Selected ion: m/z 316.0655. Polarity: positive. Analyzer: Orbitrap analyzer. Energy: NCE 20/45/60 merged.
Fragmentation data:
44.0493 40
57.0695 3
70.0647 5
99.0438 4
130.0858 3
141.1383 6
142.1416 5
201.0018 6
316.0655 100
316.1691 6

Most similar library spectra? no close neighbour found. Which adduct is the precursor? [M+H]+. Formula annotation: C12H18BrN3O2. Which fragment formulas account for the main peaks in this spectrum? 201.0018 C7H10BrN2+; 70.0647 C4H8N+; 44.0493 C2H6N+. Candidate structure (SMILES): Brc1cnn(CC2CN(CC3COCCO3)C2)c1.
